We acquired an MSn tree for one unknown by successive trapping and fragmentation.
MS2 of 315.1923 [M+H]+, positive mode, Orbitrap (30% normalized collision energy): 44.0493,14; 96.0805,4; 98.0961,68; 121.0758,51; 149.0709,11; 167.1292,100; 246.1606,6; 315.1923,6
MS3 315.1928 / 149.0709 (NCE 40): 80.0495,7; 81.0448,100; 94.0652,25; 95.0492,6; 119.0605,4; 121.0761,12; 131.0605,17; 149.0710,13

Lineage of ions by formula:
C16H23N6O+, minus C8H14N4 gives C8H9N2O+
Which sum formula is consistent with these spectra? C16H22N6O
Resolved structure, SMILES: O=C(C1CCc2cn[nH]c2C1)N1CCCC(Cn2ccnn2)C1
